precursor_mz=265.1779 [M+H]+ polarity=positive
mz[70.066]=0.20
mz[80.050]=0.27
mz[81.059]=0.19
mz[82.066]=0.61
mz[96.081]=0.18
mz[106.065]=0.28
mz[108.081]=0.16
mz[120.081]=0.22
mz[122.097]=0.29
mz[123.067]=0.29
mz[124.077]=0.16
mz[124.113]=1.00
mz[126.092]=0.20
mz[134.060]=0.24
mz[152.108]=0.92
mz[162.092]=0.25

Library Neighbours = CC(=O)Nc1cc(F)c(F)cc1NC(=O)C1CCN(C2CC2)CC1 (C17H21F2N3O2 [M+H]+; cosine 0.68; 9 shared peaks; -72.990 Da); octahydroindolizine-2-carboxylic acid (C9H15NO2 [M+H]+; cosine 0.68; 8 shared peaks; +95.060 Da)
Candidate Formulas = C9H21FN6O2 (-1.4 ppm), C12H20N6O (+2.9 ppm), C12H28N2S2 (+4.7 ppm), C9H24N6OS (-9.9 ppm); 11 CHNOPSFCl formulas within 10 ppm
Formula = C12H20N6O
Smiles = CN(C)CC1(C(=O)N2CCCC2c2nnn[nH]2)CC1
Instrument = Bruker timsTOF Pro 2
Collision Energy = 60 eV
Ccs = 156.3
